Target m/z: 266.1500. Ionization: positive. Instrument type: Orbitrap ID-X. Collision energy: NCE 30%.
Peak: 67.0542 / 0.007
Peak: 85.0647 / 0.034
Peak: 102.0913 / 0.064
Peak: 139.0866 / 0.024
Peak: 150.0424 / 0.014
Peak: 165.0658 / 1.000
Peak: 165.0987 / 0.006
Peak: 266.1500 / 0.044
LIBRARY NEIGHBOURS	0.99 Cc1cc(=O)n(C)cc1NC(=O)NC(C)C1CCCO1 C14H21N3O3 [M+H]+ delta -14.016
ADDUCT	[M+H]+
CANDIDATE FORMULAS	C13H19N3O3 (+0.3 ppm), C11H21F2N3S (+1.1 ppm), C7H20N7O2P (+4.2 ppm); 5 CHNOPSFCl formulas within 5 ppm
FORMULA	C13H19N3O3
SMILES	COc1ccc(NC(=O)NCC2CCCO2)c(C)n1
